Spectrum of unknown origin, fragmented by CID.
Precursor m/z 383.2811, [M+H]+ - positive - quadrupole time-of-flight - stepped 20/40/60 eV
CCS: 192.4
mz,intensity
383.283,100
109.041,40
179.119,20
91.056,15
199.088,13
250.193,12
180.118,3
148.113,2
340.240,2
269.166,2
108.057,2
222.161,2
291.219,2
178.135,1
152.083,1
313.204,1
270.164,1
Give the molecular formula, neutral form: C23H34N4O
Annotation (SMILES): CCC(CC)n1nc(C(=O)N2CCN(Cc3ccccc3)CC(C)C2)cc1C
